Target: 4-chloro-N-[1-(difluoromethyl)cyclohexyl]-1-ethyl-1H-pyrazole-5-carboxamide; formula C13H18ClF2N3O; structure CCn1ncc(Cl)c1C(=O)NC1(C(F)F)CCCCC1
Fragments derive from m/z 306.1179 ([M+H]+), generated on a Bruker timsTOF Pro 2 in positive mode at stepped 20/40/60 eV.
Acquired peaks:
strong (> 30 %): 128.9855 306.1185. medium (5–30 %): 146.0118 103.0061 278.0868 131.0375. weak (≤ 5 %): 72.9845 113.0766 75.9954 93.0703 150.1094 91.0547 77.0392.
